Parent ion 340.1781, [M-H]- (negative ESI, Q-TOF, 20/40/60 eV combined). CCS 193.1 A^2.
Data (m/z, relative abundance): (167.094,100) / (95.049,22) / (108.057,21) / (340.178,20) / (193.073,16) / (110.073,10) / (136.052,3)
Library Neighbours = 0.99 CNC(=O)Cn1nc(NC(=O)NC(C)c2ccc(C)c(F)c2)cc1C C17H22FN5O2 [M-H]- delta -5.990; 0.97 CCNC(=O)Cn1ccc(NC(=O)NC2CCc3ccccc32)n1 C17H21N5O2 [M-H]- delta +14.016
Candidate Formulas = C9H25FN9O2P (+0.3 ppm), C18H23N5O2 (+0.6 ppm), C17H27NO6 (+4.5 ppm), C11H28FN7S2 (+6.5 ppm); 30 CHNOPSFCl formulas within 10 ppm
Formula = C18H23N5O2
Fragments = 193.073 C8H9N4O2-; 167.094 C7H11N4O-; 110.073 C5H8N3-; 108.057 C5H6N3-
Smiles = CNC(=O)Cn1nc(NC(=O)NC2CCCc3ccccc32)cc1C
Name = N-methyl-2-[5-methyl-3-({[(1R)-1,2,3,4-tetrahydronaphthalen-1-yl]carbamoyl}amino)-1H-pyrazol-1-yl]acetamide
